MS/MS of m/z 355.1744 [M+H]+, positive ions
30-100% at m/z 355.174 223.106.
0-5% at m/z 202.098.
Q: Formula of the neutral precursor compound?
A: C17H21F3N4O
Q: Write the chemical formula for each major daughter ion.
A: 223.106 C9H14F3N2O+
Q: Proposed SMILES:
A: c1cccc2nc(C)n(CCNC(=O)N3CCCC(C(F)(F)F)C3)c12
Q: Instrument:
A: Bruker timsTOF Pro 2
Q: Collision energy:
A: 20 eV
Q: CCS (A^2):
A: 172.8
